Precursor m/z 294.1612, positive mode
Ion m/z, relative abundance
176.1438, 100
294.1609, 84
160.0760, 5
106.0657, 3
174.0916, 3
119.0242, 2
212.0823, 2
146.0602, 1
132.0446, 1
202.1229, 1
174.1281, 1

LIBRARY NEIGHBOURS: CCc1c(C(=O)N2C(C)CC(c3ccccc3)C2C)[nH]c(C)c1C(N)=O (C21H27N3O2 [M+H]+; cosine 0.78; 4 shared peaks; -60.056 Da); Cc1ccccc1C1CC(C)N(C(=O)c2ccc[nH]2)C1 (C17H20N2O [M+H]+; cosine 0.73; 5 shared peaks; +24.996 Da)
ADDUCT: [M+H]+
FORMULA: C18H19N3O
FRAGMENTS: 176.1438 C12H18N+
SMILES: CCC1(CC)CN(C(=O)c2cc(C#N)c[nH]2)c2ccccc21
INSTRUMENT: Bruker timsTOF Pro 2
COLLISION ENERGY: 20 eV
CCS: 175.1
